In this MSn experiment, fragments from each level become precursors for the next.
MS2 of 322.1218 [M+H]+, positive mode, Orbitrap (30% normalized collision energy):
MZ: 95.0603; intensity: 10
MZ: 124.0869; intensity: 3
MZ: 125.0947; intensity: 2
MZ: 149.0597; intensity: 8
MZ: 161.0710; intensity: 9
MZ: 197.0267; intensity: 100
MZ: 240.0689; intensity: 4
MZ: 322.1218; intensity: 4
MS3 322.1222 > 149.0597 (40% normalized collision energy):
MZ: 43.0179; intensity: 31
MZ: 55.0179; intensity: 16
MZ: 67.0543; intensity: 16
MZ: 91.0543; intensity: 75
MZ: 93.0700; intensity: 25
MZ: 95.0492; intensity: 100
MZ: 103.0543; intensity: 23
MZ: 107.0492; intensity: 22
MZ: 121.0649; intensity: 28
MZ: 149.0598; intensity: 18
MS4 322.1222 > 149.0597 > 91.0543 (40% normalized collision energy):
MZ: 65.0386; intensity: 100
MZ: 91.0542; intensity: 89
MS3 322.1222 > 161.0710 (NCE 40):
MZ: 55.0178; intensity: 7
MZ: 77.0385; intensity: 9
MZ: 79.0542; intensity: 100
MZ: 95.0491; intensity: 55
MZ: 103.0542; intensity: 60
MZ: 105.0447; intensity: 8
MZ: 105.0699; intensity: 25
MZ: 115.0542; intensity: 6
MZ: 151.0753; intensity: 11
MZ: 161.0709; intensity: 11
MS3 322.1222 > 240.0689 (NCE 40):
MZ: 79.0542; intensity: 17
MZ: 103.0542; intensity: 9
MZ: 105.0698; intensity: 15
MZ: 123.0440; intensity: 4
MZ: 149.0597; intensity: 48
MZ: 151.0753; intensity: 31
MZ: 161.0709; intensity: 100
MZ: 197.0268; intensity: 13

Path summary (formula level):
C15H20N3O3S+ -(C4H6N2)-> C11H14NO3S+
Formula	C15H19N3O3S
Smiles	c1cc2c(cc1S(=O)(=O)N(C)Cc1cnn(C)c1)CC(C)O2
